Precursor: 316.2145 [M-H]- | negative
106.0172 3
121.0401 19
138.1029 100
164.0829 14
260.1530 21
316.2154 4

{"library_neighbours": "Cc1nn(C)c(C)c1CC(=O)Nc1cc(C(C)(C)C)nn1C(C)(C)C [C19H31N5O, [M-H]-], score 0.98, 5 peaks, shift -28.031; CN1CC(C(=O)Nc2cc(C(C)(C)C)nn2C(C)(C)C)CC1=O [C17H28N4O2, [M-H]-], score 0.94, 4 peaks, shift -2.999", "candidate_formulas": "C17H27N5O (+0.7 ppm), C17H35NS2 (+2.2 ppm), C14H28FN5O2 (-2.9 ppm), C16H31NO5 (+4.9 ppm), C17H32FNOS (+9.2 ppm); 9 CHNOPSFCl formulas within 10 ppm", "formula": "C17H27N5O", "fragments": "260.1530 C13H18N5O-, 138.1029 C7H12N3-, 121.0401 C6H5N2O-", "neutral_losses": "C4H8 (butene) to 260.1530", "smiles": "Cn1cc(CC(=O)Nc2cc(C(C)(C)C)nn2C(C)(C)C)cn1", "instrument": "Bruker timsTOF Pro 2", "collision_energy": "40 eV", "ccs": "189.8"}
